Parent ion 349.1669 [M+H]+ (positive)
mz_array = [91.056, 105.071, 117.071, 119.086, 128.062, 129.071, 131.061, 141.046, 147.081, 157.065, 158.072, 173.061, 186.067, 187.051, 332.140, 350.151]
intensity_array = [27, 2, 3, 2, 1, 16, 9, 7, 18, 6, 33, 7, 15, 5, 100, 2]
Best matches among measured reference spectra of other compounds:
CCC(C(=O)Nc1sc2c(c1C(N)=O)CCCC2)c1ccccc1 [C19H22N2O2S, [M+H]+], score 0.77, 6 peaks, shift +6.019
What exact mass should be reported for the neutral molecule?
348.1586
Formulas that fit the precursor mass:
C20H20N4O2 (+2.9 ppm), C14H22F2N4O4 (-3.7 ppm), C20H28OS2 (+4.2 ppm), C18H30Cl2O2 (-7.6 ppm); 60 CHNOPSFCl formulas within 10 ppm
Which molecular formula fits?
C20H20N4O2
Formula, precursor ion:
C20H21N4O2+
What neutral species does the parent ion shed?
H3N (ammonia) to 332.140
Any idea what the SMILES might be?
NC(=O)c1ccn(-c2ccc(NC(=O)CCCc3ccccc3)cc2)n1
Any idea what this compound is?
1-[4-(4-phenylbutanamido)phenyl]-1H-pyrazole-3-carboxamide
Which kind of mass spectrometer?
Bruker timsTOF Pro 2
Which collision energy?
40 eV
Collision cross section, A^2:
196.4
